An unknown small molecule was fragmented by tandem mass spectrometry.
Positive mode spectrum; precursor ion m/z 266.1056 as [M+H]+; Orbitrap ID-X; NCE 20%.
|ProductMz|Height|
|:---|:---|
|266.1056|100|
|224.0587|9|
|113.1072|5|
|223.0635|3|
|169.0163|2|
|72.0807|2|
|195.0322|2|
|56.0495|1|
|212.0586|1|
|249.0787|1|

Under [M+H]+, neutral M equals 266.1056 - 1.0073 = 265.0983 Da.
Of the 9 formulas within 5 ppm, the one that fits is C13H16ClN3O (+0.5 ppm, RDBE 7).
Working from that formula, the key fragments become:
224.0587 C10H11ClN3O+, loss of C3H6
113.1072 C6H13N2+, loss of C7H4ClNO
Substructures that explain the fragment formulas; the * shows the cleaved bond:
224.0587 *CN(CCN*)c1nc2cc(Cl)ccc2o1
113.1072 *N1CCNC(C)CC1
Conclusion: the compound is CC1CCN(c2nc3cc(Cl)ccc3o2)CCN1, formula C13H16ClN3O.
